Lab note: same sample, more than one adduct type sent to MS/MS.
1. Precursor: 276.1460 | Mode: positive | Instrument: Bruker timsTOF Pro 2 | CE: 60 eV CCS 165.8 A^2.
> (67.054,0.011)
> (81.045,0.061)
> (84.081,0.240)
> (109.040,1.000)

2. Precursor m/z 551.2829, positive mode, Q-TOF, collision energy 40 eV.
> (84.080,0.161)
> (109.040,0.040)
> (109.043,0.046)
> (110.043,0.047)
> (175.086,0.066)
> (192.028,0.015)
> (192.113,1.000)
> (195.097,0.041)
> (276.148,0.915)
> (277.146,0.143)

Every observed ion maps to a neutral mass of 275.1387 from 276.1460 as [M+H]+, 275.1378 from 551.2829 as [2M+H]+.
1. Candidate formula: C13H17N5O2
2. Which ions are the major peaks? from the [M+H]+ precursor, 109.040 C5H5N2O+; 84.081 C5H10N+; 81.045 C4H5N2+
3. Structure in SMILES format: Cc1c[nH]nc1C(=O)NC1CCCC1Oc1cn[nH]c1
